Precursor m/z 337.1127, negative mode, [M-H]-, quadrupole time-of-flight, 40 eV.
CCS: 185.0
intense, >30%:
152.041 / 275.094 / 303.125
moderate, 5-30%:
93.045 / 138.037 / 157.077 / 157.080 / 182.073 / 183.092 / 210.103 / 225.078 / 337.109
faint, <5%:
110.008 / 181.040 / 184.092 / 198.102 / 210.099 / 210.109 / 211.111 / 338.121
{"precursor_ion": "C18H17N4OS-", "fragments": "182.073 C11H8N3-, 157.077 C10H9N2-, 152.041 C7H8N2S-, 138.037 C7H8NS-, 110.008 C5H4NS-, 93.045 C5H5N2-", "formula": "C18H18N4OS", "smiles": "O=C(Nc1nc2c(s1)CCCC2)c1cccn1Cc1ccncc1"}
